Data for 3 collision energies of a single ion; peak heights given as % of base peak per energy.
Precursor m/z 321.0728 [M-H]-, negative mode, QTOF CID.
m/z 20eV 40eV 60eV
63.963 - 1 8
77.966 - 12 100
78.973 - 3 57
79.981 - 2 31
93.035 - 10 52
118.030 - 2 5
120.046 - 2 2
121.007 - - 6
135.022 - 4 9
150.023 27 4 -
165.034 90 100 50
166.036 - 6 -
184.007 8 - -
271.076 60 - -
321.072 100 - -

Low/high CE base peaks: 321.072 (C12H15F2N2O4S-) / 77.966 (NO2S-).
formula: C12H16F2N2O4S
smiles: O=S(=O)(NCc1ccccc1OC(F)F)N1CCOCC1
